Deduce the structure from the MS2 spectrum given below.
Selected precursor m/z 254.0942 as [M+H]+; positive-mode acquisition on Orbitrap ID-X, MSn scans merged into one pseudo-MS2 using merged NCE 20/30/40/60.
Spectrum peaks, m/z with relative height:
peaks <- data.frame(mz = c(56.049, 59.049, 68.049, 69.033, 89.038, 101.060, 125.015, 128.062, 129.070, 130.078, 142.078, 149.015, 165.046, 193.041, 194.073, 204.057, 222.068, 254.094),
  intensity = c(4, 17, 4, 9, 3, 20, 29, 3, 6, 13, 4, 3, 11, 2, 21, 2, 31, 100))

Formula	C13H16ClNO2
Smiles	COC(=O)C1CCNCC1c1ccc(Cl)cc1
Name	Methyl (3R,4R)-3-(4-chlorophenyl)piperidine-4-carboxylate
